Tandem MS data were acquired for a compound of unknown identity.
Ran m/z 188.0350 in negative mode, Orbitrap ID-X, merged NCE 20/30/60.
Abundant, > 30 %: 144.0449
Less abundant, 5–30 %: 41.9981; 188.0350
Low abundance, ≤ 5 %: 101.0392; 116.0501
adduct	[M-H]-
formula	C10H7NO3
smiles	O=C(O)c1c[nH]c(=O)c2ccccc12
